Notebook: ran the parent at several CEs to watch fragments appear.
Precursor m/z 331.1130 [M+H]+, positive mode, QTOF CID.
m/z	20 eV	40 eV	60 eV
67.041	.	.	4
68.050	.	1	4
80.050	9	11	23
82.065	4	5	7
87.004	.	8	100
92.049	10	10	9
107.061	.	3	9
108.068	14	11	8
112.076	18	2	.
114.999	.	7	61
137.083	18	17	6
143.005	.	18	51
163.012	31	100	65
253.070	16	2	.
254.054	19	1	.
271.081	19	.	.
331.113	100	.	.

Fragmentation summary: 163.012 C5H2F3N2O+; 143.005 C5HF2N2O+; 112.076 C6H10NO+; 92.049 C6H6N+; 80.050 C5H6N+
What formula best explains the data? C12H13F3N6O2
Output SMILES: COC1CN(C(=O)c2cc(C(F)(F)F)n[nH]2)CC1c1c[nH]nn1
